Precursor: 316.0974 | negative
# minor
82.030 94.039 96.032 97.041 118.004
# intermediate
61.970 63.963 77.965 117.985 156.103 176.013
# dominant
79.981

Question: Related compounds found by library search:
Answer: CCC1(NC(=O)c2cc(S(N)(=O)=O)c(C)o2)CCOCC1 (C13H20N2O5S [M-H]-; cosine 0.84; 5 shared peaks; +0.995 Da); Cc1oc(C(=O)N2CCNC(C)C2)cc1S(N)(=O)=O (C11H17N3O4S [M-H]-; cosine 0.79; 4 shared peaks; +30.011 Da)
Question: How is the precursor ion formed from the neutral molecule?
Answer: [M-H]-
Question: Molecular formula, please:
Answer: C12H19N3O5S
Question: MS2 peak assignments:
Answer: 176.013 C4H6N3O3S-; 156.103 C8H14NO2-; 79.981 H2NO2S-; 77.965 NO2S-; 61.970 NOS-
Question: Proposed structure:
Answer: Cc1onc(N)c1S(=O)(=O)NC1CCCCCC1C(=O)O
Question: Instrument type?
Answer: Bruker timsTOF Pro 2
Question: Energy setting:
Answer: 60 eV
Question: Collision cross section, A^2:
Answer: 166.2
